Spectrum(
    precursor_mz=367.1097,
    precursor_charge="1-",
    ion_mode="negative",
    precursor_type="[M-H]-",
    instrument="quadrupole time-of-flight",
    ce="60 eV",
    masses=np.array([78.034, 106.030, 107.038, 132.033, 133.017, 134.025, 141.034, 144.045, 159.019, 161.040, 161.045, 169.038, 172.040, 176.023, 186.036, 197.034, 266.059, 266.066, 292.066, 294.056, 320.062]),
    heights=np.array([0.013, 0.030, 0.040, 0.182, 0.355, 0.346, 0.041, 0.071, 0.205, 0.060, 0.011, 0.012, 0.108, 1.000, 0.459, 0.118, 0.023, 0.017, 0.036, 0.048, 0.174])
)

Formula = C20H17FN2O4
Smiles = CCOc1ccc(NC(=O)c2ccc(-c3ccc(F)cc3)o2)c(C(N)=O)c1
